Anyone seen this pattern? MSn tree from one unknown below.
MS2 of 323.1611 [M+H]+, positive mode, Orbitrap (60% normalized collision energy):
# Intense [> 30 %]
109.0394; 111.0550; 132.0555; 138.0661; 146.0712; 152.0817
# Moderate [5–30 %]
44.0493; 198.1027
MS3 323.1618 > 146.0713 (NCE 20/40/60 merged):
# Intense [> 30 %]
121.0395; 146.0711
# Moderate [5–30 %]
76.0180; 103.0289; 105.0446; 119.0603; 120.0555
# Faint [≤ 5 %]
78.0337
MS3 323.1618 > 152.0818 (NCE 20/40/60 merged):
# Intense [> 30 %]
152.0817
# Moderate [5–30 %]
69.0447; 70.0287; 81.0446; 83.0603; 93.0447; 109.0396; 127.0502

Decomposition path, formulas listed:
C17H19N6O+ -(C9H11N3O)-> C8H8N3+
C17H19N6O+ -(C10H9N3)-> C7H10N3O+
FORMULA: C17H18N6O
SMILES: C1C2CN(c3ccc(C#N)cn3)CC2CN1c1nccc(OC)n1
